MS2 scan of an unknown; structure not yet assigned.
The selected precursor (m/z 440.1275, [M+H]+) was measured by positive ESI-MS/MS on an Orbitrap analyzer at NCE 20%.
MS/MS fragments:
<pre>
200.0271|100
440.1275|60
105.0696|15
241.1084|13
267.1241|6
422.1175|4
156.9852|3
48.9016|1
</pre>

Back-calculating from [M+H]+, 440.1275 - 1.0073 yields a neutral mass of 439.1202 Da.
Within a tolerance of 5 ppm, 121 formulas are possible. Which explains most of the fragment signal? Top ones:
C16H20F3N3O8 -0.1 ppm, 99%
C22H21N3O5S +0.1 ppm, 99%
C22H19ClFN5O2 -2.1 ppm, 99%
Fragment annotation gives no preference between C22H19ClFN5O2 and C16H20F3N3O8; C22H19ClFN5O2 is the formula (-2.1 ppm, RDBE 15).
Candidate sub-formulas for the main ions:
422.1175 C22H18ClFN5O+, loss of water (H2O)
267.1241 C15H15N4O+, loss of C7H5ClFNO
241.1084 C13H13N4O+, loss of C9H7ClFNO
200.0271 C9H8ClFNO+, loss of C13H12N4O
105.0696 C8H9+, loss of C14H11ClFN5O2
Everything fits Cc1cccc(Cn2cnc3c(cnn3CCNC(=O)c3c(F)cccc3Cl)c2=O)c1, a C22H19ClFN5O2 molecule.
